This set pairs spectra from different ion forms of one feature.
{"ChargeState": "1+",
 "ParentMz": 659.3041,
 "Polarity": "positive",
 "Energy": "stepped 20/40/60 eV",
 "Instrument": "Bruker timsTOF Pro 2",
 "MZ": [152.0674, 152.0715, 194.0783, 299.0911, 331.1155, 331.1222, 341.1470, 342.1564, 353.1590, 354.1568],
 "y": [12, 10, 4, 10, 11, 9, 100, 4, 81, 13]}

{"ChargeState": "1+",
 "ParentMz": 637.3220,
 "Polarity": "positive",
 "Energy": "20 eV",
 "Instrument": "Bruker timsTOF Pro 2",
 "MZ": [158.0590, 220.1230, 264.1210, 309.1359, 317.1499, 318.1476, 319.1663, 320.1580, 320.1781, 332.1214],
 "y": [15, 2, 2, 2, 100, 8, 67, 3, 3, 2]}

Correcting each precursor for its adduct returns 318.1574 from 659.3041 as [2M+Na]+, 318.1574 from 637.3220 as [2M+H]+.
{"formula": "C17H22N2O4", "fragments": "from the [2M+Na]+ precursor, 341.1470 C17H22N2NaO4+, 194.0783 C8H13NNaO3+, 152.0715 C8H10NO2+", "smiles": "CC(C)Oc1cccnc1C(=O)N1CCC2(CC1)CC2C(=O)O"}
